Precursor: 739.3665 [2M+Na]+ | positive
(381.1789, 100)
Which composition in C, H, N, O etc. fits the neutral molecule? C20H26N2O4
SMILES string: CC(=O)N1CCc2ccccc2C1CC(=O)N1CC(C(=O)O)CC1(C)C
Which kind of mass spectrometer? Bruker timsTOF Pro 2
Energy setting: 40 eV
Collision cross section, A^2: 271.1
